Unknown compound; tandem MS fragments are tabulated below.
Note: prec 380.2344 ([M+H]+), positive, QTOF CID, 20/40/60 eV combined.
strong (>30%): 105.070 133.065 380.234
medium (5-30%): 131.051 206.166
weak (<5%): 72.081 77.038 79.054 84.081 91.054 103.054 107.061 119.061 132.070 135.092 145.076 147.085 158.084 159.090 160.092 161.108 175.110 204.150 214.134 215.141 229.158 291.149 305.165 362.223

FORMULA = C23H29N3O2
SMILES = CCN1CCN(c2ccccc2NC(=O)CC2CCOc3ccccc32)CC1
